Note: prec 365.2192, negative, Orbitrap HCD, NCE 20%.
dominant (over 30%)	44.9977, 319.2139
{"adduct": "[M+HCOO]-", "neutral_mass": "320.2212", "candidate_formulas": "C17H28N4O2 (-0.7 ppm), C17H36OS2 (+0.7 ppm), C16H32O6 (+3.5 ppm), C14H29FN4O3 (-4.3 ppm); 7 CHNOPSFCl formulas within 5 ppm", "formula": "C17H28N4O2", "fragments": "319.2139 C17H27N4O2-", "smiles": "Cc1n[nH]c(C)c1CC(=O)N1CCC(C(=O)NCC(C)C)CC1"}
